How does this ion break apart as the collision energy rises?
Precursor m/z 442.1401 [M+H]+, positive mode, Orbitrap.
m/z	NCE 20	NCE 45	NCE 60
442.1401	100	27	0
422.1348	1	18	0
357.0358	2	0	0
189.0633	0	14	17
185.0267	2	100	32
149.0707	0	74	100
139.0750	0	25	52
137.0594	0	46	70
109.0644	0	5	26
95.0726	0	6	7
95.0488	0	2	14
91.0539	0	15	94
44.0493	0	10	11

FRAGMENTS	422.1348 C20H22F2N3O3S+, 189.0633 C8H8F3N2+, 185.0267 C8H9O3S+, 109.0644 C7H9O+, 91.0539 C7H7+, 44.0493 C2H6N+
FORMULA	C20H22F3N3O3S
SMILES	COc1ccc(S(=O)(=O)N2CC3CN(c4ccc(C(F)(F)F)cn4)CC3C2)cc1C
